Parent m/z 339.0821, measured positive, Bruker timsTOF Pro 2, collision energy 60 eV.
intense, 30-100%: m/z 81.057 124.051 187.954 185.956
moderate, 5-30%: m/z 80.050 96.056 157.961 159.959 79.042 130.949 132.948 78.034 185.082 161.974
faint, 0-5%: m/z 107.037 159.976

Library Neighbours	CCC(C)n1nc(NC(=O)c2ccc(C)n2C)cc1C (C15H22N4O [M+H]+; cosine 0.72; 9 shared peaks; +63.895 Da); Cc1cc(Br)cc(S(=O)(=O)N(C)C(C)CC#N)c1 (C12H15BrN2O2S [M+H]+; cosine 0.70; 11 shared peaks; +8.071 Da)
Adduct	[M+H]+
Neutral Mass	338.0742
Formula	C14H19BrN4O
Fragments	185.956 C6H5BrNO+; 157.961 C5H5BrN+; 124.051 C5H6N3O+; 96.056 C4H6N3+; 81.057 C5H7N+; 80.050 C5H6N+; 79.042 C5H5N+; 78.034 C5H4N+
Groups	amide, pyrazole, aryl bromide
Smiles	c1c(Br)cc(C(=O)Nc2cc(C)n(C(C)CC)n2)n1C
